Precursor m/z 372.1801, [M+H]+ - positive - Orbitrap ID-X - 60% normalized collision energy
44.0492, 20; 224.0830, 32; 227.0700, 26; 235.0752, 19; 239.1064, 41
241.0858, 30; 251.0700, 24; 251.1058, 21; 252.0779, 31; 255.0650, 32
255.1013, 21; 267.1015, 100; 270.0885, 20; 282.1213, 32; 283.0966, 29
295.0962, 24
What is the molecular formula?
C21H25NO5
Interpreted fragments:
267.1015 C17H15O3+; 255.0650 C15H11O4+; 252.0779 C16H12O3+; 239.1064 C16H15O2+; 224.0830 C15H12O2+
What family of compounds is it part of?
Tropones
Chemical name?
Demecolcine
Structure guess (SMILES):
CNC1CCc2cc(OC)c(OC)c(OC)c2-c2ccc(OC)c(=O)cc21
Natural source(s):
Colchicum autumnale, Colchicum robustum, Colchicum speciosum, Colchicum schimperi and 12 more
